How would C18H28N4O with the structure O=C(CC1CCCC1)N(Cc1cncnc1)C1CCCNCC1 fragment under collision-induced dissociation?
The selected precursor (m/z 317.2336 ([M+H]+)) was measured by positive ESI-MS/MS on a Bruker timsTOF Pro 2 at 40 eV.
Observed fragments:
83.0857:15[C6H11+] 84.0809:6[C5H10N+] 95.0604:2[C5H7N2+] 96.0809:5[C6H10N+] 98.0967:100[C6H12N+] 113.1074:5[C6H13N2+]
